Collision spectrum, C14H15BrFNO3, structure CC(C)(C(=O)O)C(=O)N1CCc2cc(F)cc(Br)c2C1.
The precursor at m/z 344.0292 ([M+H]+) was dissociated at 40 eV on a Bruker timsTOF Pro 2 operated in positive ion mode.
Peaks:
strong (>30%): 134.053 [C9H7F+] 177.059 [C10H8FNO+] 227.983 [C9H8BrFN+] 255.977 [C10H8BrFNO+]
medium (5-30%): 87.044 [C4H7O2+] 149.064 [C9H8FN+] 212.972 [C9H7BrF+] 229.998 [C9H10BrFN+] 270.029 [C12H14BrFN+]
weak (<5%): 148.056 [C9H7FN+] 150.048 176.052 [C10H7FNO+] 200.970 [C8H7BrF+] 298.025 [C13H14BrFNO+]
